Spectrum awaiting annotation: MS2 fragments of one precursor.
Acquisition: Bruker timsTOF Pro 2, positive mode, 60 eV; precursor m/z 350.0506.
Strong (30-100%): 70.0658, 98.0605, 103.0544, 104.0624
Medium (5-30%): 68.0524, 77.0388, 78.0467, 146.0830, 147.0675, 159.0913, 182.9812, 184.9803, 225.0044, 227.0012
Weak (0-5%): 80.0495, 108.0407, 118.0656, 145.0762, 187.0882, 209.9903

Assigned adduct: [M+H]+. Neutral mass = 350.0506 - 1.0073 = 349.0433 Da.
Allowing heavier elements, C15H16BrN3O2 fits at +2.1 ppm (RDBE 9).
Key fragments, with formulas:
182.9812 C8H8Br+, loss of C7H9N3O2
104.0624 C8H8+, loss of C7H9BrN3O2
103.0544 C8H7+, loss of C7H10BrN3O2
98.0605 C5H8NO+, loss of C10H9BrN2O
70.0658 C4H8N+, loss of C11H9BrN2O2
With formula C15H16BrN3O2, the structure that explains the spectrum is c1(-c2cc(C)c(Br)c(C)c2)noc(C2CCC(=O)NC2)n1.
Remember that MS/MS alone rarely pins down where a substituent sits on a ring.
